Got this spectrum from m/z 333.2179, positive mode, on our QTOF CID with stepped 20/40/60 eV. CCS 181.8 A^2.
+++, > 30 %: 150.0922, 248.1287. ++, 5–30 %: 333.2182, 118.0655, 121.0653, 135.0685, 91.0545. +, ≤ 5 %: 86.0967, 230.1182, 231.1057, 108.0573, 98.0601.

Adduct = [M+H]+
Neutral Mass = 332.2100
Candidate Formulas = C12H28N8OS (-0.2 ppm), C19H28N2O3 (+1.9 ppm), C14H28F4N2O2 (+5.8 ppm); 19 CHNOPSFCl formulas within 10 ppm
Formula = C19H28N2O3
Fragments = 248.1287 C14H18NO3+; 150.0922 C9H12NO+; 118.0655 C8H8N+
Neutral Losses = C5H11N (piperidine) to 248.1287
Diagnostic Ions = 91.0545 = benzyl/tropylium
Smiles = C(CNC(=O)C1(O)CCC1)(c1ccccc1OC)N1CCCCC1
